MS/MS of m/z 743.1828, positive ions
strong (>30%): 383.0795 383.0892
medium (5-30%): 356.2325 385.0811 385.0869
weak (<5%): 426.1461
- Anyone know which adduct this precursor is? [2M+Na]+
- what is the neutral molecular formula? C18H20N2O2S2
- How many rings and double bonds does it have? 10
- Instrument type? Bruker timsTOF Pro 2
- CE: 40 eV
- CCS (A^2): 260.4
